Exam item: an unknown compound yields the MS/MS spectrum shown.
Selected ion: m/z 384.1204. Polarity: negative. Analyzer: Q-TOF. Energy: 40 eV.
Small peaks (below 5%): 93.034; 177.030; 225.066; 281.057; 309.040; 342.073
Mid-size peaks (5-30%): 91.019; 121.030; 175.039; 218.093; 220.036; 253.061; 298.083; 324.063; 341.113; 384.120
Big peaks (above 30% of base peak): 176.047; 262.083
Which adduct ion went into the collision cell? [M-H]-
State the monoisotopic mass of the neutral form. 385.1274
Elemental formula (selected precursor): C19H18N3O6-
Annotate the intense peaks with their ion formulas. 341.113 C18H17N2O5-; 324.063 C16H10N3O5-; 298.083 C15H12N3O4-; 262.083 C12H12N3O4-; 220.036 C9H6N3O4-; 176.047 C8H6N3O2-; 121.030 C7H5O2-; 91.019 C6H3O-
Note: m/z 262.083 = C12H12N3O4-
The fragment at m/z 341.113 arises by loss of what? CHNO
What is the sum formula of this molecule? C19H19N3O6
Unsaturation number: 12
Which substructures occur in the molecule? ester, benzene ring, pyrimidine
Annotation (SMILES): CC1=C(C(=O)OC(C)C)C(c2ccc3c(c2)OCO3)c2c([nH]c(=O)[nH]c2=O)N1
